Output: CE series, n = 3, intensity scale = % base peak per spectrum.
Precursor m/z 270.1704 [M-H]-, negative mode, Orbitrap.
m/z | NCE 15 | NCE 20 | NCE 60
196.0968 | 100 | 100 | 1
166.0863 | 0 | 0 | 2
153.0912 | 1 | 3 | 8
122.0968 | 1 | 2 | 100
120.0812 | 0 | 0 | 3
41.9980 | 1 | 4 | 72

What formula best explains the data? C14H25NO4
So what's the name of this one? Boc-dl-cha-oh
Which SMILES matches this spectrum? CC(C)(C)OC(=O)NC(CC1CCCCC1)C(=O)O
